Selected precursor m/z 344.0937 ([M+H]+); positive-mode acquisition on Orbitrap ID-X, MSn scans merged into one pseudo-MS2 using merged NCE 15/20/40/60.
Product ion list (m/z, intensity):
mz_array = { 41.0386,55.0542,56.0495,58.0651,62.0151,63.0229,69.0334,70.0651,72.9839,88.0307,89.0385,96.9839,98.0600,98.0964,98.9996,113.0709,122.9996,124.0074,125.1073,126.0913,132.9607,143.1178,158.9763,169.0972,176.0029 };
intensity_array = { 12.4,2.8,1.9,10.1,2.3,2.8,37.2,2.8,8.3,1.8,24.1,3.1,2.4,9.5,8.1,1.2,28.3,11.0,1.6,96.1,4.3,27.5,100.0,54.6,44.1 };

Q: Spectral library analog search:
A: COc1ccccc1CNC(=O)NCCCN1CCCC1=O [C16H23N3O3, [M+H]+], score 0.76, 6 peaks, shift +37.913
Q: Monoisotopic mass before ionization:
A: 343.0854
Q: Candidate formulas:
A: C15H19Cl2N3O2 (+2.9 ppm), C10H18FN3O7S (+4.3 ppm), C10H19ClFN5O3S (-4.9 ppm); 43 CHNOPSFCl formulas within 5 ppm
Q: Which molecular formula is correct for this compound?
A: C15H19Cl2N3O2
Q: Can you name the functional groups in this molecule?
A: lactam, urea, benzene ring, aryl chloride
Q: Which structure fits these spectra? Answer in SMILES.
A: CC(CN1CCCC1=O)NC(=O)NCc1cccc(Cl)c1Cl
